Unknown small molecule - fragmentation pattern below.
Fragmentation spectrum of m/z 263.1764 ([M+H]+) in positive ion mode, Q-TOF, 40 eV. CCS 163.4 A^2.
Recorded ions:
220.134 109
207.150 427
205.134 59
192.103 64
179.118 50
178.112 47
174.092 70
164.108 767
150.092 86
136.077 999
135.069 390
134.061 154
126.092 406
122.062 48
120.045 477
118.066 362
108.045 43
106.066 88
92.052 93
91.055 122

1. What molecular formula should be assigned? C15H22N2O2
2. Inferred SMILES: CCOc1ccccc1N1CCN(C(=O)CC)CC1
